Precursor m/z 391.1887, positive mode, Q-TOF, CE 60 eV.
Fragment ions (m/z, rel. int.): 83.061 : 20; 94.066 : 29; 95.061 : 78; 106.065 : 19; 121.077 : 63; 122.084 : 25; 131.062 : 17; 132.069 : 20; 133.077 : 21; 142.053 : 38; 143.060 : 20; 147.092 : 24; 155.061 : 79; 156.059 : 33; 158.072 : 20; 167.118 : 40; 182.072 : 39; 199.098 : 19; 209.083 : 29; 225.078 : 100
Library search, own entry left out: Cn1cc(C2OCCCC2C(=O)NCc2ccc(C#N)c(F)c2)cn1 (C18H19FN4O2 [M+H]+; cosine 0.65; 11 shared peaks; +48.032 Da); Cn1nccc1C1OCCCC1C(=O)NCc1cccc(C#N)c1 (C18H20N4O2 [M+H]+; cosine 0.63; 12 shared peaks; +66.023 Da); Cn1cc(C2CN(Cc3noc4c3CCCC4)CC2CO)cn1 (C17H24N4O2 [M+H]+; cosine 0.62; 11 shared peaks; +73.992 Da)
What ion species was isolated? [M+H]+
What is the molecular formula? C21H22N6O2
Write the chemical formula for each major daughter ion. 225.078 C12H9N4O+, 155.061 C10H7N2+, 95.061 C5H7N2+
Structural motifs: amide, nitrile, benzene ring, pyrazole
Name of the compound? (2R,3R)-N-[1-(3-cyanophenyl)-5-methyl-1H-pyrazol-3-yl]-2-(1-methyl-1H-pyrazol-5-yl)oxane-3-carboxamide
Molecular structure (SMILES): Cc1cc(NC(=O)C2CCCOC2c2ccnn2C)nn1-c1cccc(C#N)c1
